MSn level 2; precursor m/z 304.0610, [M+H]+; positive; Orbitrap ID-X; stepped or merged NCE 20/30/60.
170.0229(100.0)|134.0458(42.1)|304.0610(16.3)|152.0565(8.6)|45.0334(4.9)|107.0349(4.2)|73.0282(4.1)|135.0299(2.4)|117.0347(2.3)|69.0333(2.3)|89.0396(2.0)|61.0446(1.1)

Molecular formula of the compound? C10H11ClFN5O3. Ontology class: Purine 2-deoxyribonucleosides. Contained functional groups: alcohol, imidazole, pyrimidine, aryl chloride. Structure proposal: Nc1nc(Cl)nc2c1ncn2C1OC(CO)C(O)C1F. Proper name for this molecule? Clofarabine.
